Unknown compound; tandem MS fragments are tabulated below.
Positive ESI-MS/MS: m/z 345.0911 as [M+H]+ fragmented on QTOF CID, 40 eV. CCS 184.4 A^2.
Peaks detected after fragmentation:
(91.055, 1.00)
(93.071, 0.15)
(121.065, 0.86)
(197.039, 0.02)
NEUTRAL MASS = 344.0831
PRECURSOR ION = C17H17N2O4S+
FRAGMENTS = 121.065 C8H9O+; 93.071 C7H9+; 91.055 C7H7+
DIAGNOSTIC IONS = 91.055 = benzyl/tropylium
FORMULA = C17H16N2O4S
RDBE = 11
GROUPS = methoxy, benzene ring
SMILES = COc1ccccc1Cc1nc(-c2ccc(S(C)(=O)=O)cc2)no1
